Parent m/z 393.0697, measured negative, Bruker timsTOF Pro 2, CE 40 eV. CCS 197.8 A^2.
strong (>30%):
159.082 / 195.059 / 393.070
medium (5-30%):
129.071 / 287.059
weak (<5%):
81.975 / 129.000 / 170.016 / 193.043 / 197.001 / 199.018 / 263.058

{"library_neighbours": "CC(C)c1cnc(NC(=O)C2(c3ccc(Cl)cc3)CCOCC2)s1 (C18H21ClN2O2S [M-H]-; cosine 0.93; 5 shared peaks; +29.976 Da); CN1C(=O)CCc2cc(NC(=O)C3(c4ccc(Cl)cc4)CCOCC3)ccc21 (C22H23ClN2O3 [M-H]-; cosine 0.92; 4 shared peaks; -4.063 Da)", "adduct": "[M-H]-", "formula": "C18H19ClN2O4S", "smiles": "CCOC(=O)c1csc(NC(=O)C2(c3ccc(Cl)cc3)CCOCC2)n1"}
